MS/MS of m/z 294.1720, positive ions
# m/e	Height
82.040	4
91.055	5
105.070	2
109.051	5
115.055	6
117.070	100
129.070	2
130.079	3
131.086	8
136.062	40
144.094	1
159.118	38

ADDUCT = [M+H]+
NEUTRAL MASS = 293.1640
CANDIDATE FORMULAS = C17H19N5 (+2.3 ppm), C12H25FN3O2P (-7.2 ppm), C13H25ClFN3O (-7.8 ppm); 15 CHNOPSFCl formulas within 10 ppm
FORMULA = C17H19N5
PRECURSOR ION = C17H20N5+
FRAGMENTS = 159.118 C12H15+, 136.062 C5H6N5+, 131.086 C10H11+, 117.070 C9H9+, 115.055 C9H7+, 91.055 C7H7+
SMILES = CC1(C)CCc2ccccc2C1Nc1nccn2cnnc12
INSTRUMENT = Bruker timsTOF Pro 2
COLLISION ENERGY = 40 eV
CCS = 166.2
